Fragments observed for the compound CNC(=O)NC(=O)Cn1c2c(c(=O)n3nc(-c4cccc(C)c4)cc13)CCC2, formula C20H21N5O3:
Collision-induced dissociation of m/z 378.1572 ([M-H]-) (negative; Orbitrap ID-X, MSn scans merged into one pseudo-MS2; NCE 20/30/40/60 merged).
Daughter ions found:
major: 41.9981, 264.1131, 321.1339, 304.1078 | moderate: 278.1287, 378.1549, 262.0972, 276.1129, 236.1068, 208.0758, 261.0895, 232.0757, 235.0990, 248.1071 | minor: 182.0716, 233.0835
